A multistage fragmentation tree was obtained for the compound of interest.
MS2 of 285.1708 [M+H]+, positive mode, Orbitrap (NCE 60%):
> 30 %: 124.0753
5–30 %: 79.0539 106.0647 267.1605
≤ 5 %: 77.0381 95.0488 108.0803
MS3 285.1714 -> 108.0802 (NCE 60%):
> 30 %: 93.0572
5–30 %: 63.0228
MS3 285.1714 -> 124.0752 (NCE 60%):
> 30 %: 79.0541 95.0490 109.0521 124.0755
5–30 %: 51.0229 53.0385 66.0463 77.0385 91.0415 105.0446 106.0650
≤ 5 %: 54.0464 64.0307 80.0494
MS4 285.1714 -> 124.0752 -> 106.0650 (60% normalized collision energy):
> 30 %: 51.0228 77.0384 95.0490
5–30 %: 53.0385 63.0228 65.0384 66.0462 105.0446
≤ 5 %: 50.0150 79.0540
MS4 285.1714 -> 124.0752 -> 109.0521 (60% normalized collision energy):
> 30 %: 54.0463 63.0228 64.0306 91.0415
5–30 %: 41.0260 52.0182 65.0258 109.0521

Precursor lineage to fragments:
C16H21N4O+ -(C9H11N3O)-> C7H10N+
Give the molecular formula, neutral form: C16H20N4O. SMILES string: CCc1ccnc(C(=O)Nc2cc(C3CCCC3)[nH]n2)c1.
